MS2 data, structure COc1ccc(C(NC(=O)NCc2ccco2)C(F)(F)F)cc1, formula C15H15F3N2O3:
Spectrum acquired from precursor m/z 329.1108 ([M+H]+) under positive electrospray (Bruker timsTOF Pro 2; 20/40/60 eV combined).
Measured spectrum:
81.0335,86
98.0217,8
98.0607,5
109.0447,3
121.0652,5
139.0559,76
189.0528,100
329.1105,3
